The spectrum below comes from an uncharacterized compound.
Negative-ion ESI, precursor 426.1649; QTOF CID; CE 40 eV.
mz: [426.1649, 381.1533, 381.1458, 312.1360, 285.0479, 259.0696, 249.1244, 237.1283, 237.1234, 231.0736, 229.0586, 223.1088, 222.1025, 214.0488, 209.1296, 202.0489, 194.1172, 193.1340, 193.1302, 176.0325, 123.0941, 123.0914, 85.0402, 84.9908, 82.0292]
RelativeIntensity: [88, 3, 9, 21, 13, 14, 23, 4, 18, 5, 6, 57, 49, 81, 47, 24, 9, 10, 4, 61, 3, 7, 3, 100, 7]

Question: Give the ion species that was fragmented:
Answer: [M-H]-
Question: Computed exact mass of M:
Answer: 427.1719
Question: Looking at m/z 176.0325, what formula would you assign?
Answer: C7H5F3NO-
Question: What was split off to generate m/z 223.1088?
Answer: C9H8F3NO
Question: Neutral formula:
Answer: C20H24F3N3O4
Question: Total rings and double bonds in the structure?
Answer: 9
Question: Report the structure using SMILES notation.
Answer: O=C(NCC1CCC2(CCC2)O1)NC1CCN(c2cccc(OC(F)(F)F)c2)C1=O
